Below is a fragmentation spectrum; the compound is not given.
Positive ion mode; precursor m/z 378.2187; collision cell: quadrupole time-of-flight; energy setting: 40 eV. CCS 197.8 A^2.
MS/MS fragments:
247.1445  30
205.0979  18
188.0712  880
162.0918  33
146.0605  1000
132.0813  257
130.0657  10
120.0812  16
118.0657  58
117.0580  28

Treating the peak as [M+H]+ leaves a neutral of 378.2187 - 1.0073 = 377.2114 Da.
Formula: C23H27N3O2, +2.9 ppm, RDBE 12 (one of 42 candidates at 10 ppm).
MS2 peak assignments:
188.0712 C11H10NO2+, loss of C12H18N2
162.0918 C10H12NO+, loss of C13H16N2O
146.0605 C9H8NO+, loss of C14H20N2O
132.0813 C9H10N+, loss of C14H18N2O2
118.0657 C8H8N+, loss of C15H20N2O2
Parts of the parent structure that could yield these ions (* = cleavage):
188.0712 *C(=O)c1ccc2c(c1)CCN2C(C)=O
162.0918 *c1ccc2c(c1)CCN2C(C)=O
132.0813 *C1CCCc2cccnc21
Annotated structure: 1-acetyl-N-(propan-2-yl)-N-(5,6,7,8-tetrahydroquinolin-8-yl)-2,3-dihydro-1H-indole-5-carboxamide (C23H27N3O2), CC(=O)N1CCc2cc(C(=O)N(C(C)C)C3CCCc4cccnc43)ccc21
